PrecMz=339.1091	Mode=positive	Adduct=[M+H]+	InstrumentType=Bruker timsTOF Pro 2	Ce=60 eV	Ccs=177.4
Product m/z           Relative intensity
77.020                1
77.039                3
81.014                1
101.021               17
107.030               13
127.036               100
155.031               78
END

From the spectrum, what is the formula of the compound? C15H16F2N4OS
Functional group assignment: amide, aniline nitrogen, benzene ring, piperazine, aryl fluoride
Compound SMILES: c1c(F)c(C)cc(F)c1C(=O)N1CCN(c2nc(C)ns2)CC1
